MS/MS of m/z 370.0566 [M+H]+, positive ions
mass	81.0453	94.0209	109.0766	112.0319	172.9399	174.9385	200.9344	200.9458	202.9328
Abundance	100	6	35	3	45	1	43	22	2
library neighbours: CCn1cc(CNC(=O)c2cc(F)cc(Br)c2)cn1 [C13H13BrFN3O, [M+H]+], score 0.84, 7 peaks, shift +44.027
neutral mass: 369.0488
formula: C15H17BrFN3O2
groups: amide, alcohol, benzene ring, pyrazole, aryl fluoride, aryl bromide
smiles: CCn1cc(CN(CCO)C(=O)c2cc(F)ccc2Br)cn1
instrument: Bruker timsTOF Pro 2
collision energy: 60 eV
ccs: 174.8
